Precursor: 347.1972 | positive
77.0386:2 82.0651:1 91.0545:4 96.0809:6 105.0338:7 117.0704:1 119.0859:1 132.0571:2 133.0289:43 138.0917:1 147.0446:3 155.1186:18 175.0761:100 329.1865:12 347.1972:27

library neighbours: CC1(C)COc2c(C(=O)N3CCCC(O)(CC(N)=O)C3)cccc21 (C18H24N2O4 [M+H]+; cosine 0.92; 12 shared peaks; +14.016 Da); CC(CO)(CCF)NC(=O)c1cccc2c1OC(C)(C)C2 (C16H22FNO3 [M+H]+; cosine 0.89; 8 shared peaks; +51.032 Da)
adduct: [M+H]+
candidate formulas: C19H26N2O4 (+1.9 ppm), C9H24F2N8O4 (+3.1 ppm), C17H31FN2S2 (-3.9 ppm); 38 CHNOPSFCl formulas within 10 ppm
formula: C19H26N2O4
precursor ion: C19H27N2O4+
diagnostic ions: 105.0338 = benzoyl; 77.0386 = phenyl
groups: amide, alcohol, benzene ring, piperidine
smiles: CNC(=O)CC1(O)CCCN(C(=O)c2cccc3c2OCC3(C)C)C1
instrument: Bruker timsTOF Pro 2
collision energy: stepped 20/40/60 eV
ccs: 183.9
